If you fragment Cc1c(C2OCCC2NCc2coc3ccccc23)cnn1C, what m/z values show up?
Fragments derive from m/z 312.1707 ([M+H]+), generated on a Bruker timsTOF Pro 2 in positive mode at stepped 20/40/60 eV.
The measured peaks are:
strong (>30%): 131.0495 312.1713
medium (5-30%): 103.0545 109.0764 77.0386 97.0760
weak (<5%): 125.0717 227.1184
